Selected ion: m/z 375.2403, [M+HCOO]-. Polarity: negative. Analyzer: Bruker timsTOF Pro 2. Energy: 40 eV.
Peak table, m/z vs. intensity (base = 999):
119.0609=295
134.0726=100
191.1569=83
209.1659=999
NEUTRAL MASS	330.2420
PRECURSOR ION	C20H31N4O3-
FRAGMENTS	209.1659 C12H21N2O-, 134.0726 C7H8N3-, 119.0609 C7H7N2-
FORMULA	C19H30N4O
SMILES	c12cn[nH]c1CC(NC(=O)NC1CCC3(CCCCC3)CC1)CC2
NAME	1-{spiro[5.5]undecan-3-yl}-3-(4,5,6,7-tetrahydro-1H-indazol-6-yl)urea
